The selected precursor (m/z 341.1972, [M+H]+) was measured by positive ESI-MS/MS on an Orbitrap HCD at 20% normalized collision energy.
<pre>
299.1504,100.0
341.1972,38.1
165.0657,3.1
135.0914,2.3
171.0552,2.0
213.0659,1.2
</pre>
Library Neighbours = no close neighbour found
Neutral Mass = 340.1899
Formula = C19H24N4O2
Smiles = O=C(c1cccc(OC(C)C)n1)N1CCN(c2cc(C)ccn2)CC1
